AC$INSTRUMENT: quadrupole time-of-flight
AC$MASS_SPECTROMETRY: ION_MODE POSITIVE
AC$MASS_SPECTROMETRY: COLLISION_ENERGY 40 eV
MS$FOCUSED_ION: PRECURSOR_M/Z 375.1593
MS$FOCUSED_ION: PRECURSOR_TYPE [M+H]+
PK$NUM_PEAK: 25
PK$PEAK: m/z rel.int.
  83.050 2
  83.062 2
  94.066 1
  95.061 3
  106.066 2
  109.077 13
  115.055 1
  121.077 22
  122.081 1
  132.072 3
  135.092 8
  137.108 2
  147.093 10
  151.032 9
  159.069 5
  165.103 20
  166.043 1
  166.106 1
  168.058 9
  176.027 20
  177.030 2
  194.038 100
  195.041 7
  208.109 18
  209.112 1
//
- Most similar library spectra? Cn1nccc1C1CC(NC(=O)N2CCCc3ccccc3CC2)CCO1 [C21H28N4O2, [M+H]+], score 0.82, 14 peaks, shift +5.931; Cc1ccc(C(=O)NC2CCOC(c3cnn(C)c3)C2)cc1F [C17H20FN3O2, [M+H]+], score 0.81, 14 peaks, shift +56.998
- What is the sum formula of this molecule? C19H23ClN4O2
- What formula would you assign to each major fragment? 208.109 C10H14N3O2+, 194.038 C10H9ClNO+, 176.027 C10H7ClN+, 147.093 C9H11N2+, 109.077 C6H9N2+
- Proposed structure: Cn1nccc1C1CC(NC(=O)N2CCc3cccc(Cl)c3C2)CCO1
- Name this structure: 8-chloro-N-[2-(1-methyl-1H-pyrazol-5-yl)oxan-4-yl]-1,2,3,4-tetrahydroisoquinoline-2-carboxamide
